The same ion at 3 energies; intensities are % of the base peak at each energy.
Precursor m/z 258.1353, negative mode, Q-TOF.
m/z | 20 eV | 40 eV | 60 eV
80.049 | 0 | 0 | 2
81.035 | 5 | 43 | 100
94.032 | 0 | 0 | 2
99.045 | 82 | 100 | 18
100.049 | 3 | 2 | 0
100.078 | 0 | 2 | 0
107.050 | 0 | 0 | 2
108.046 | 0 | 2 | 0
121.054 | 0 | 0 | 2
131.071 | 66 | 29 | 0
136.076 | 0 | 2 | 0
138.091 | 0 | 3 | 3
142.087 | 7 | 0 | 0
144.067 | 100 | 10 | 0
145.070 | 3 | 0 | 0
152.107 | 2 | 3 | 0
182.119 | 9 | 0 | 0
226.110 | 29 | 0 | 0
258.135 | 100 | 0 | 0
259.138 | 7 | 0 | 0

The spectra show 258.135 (C12H20NO5-) as the strongest signal at low energy, with 81.035 (C5H5O-) taking its place at high energy.
adduct: [M-H]-
formula: C12H21NO5
smiles: COC(C)(C)CC(=O)N1CCOC(CC(=O)O)C1
